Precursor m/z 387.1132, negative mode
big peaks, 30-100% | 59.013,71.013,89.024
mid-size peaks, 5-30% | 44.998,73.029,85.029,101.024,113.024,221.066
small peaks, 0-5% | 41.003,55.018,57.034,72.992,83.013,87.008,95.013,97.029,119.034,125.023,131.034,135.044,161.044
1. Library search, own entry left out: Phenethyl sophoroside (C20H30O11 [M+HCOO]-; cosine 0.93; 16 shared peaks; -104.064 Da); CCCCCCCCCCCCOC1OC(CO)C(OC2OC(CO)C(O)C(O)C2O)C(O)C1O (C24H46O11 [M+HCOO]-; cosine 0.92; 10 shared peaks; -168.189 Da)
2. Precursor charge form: [M+HCOO]-
3. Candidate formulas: C14H22ClF3N2S (+1.7 ppm), C14H16F2N4O4 (+3.0 ppm), C11H21Cl2FN6O (+3.5 ppm), C12H22O11 (-3.5 ppm); 38 CHNOPSFCl formulas within 5 ppm
4. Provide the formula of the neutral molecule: C12H22O11
5. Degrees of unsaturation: 2
6. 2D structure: OCC1OC(OCC2OC(O)C(O)C(O)C2O)C(O)C(O)C1O
7. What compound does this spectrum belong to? melibiose
8. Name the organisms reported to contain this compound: Escherichia coli, Homo sapiens, Gentiana lutea, Acanthophyllum gypsophiloides and others
9. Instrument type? Orbitrap ID-X
10. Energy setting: NCE 60%
